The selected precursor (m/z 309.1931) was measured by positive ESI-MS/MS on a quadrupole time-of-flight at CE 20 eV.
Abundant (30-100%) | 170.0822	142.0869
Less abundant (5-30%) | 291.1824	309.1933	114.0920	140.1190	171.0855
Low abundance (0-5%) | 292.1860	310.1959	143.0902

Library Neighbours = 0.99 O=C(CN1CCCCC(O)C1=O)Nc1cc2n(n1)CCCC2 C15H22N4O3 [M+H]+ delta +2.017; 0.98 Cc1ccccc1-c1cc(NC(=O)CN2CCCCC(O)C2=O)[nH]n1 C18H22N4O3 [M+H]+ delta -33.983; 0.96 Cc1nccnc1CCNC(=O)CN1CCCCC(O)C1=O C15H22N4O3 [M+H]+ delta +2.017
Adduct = [M+H]+
Candidate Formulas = C15H24N4O3 (+3.2 ppm), C12H28N4O3S (-7.7 ppm), C15H27ClF2N2 (+8.9 ppm), C20H24N2O (-9.9 ppm); 15 CHNOPSFCl formulas within 10 ppm
Formula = C15H24N4O3
Groups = amide, lactam, alcohol, pyrazole
Smiles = Cc1cc(NC(=O)CN2CCCCC(O)C2=O)nn1C(C)C
Name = 2-(3-hydroxy-2-oxoazepan-1-yl)-N-[5-methyl-1-(propan-2-yl)-1H-pyrazol-3-yl]acetamide
